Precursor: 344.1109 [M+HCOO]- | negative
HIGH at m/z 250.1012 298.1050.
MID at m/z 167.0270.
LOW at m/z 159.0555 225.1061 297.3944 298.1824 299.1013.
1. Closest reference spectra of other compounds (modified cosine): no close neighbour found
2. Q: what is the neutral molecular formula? C13H21N3OS2
3. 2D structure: CCC(NC(=O)NCC1(SC)CCC1)c1nccs1
4. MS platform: Bruker timsTOF Pro 2
5. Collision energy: 20 eV
6. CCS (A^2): 180.8
